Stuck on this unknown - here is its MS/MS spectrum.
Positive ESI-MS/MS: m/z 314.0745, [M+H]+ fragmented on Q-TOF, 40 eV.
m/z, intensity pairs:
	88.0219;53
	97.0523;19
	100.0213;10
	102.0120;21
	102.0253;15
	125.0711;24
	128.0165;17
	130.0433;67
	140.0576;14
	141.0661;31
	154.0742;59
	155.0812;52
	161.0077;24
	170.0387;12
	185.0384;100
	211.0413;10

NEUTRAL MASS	313.0667
PRECURSOR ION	C11H16N5O2S2+
FORMULA	C11H15N5O2S2
RDBE	7
GROUPS	thioether; pyrimidine
NAME	6-({[5-(ethylamino)-1,3,4-thiadiazol-2-yl]sulfanyl}methyl)-1,3-dimethyl-1,2,3,4-tetrahydropyrimidine-2,4-dione
SMILES	CCNc1nnc(SCc2cc(=O)n(C)c(=O)n2C)s1
